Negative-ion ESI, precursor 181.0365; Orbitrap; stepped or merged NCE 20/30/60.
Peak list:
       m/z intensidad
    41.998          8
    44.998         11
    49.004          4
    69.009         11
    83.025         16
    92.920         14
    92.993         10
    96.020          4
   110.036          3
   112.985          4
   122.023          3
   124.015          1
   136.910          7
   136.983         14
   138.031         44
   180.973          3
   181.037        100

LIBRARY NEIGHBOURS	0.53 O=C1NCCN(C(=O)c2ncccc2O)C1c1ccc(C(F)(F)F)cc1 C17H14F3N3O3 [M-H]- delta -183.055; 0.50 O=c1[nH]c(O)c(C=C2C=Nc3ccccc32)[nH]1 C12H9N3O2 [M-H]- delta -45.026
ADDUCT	[M-H]-
NEUTRAL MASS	182.0440
CANDIDATE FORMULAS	C4H8F2N4S (0.0 ppm), C6H6N4O3 (-1.2 ppm), C6H14O2S2 (+1.4 ppm)
FORMULA	C6H6N4O3
CLASS	Imidazopyrimidines / Purines and purine derivatives
SMILES	Cn1c(=O)[nH]c2[nH]c(=O)[nH]c2c1=O
